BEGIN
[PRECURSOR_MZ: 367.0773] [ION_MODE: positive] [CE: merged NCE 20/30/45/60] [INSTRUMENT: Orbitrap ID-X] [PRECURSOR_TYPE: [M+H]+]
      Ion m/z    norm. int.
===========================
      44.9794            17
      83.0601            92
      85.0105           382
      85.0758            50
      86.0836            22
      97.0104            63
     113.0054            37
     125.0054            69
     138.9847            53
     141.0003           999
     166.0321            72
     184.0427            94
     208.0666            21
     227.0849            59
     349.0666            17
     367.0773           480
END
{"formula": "C16H18N2O4S2", "groups": "carboxylic acid, tertiary amine, sulfonamide, benzene ring, piperazine, thiophene", "smiles": "O=C(O)c1sccc1CN1CCN(S(=O)(=O)c2ccccc2)CC1"}
